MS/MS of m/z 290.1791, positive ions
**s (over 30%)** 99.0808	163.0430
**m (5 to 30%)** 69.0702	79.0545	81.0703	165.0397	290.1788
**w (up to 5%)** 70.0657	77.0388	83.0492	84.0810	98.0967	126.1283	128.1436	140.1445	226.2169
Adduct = [M+H]+
Candidate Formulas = C14H27NO3S (+2.3 ppm), C9H22F3N5O2 (-2.5 ppm), C14H24FNO4 (+10.0 ppm); 7 CHNOPSFCl formulas within 10 ppm
Formula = C14H27NO3S
Fragments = 163.0430 C6H11O3S+; 99.0808 C6H11O+; 81.0703 C6H9+
Smiles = S(=O)(=O)(CC1CCOCC1)N1CCCCCC1CC
Instrument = Bruker timsTOF Pro 2
Collision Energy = stepped 20/40/60 eV
Ccs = 167.4
